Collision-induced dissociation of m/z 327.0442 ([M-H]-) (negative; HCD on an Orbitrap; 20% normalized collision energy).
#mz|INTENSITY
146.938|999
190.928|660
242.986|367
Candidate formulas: C15H14ClFO5 (+0.3 ppm), C16H12N2O4S (-0.9 ppm), C10H14ClF5O4 (+4.3 ppm); 56 CHNOPSFCl formulas within 5 ppm
Deduce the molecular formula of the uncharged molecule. C16H12N2O4S
Determine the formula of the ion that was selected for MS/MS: C16H11N2O4S-
Note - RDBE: 12
Notes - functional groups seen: amide, benzene ring, furan, thiazole
SMILES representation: O=C(NCc1ccoc1)c1cnc(-c2ccc3c(c2)OCO3)s1
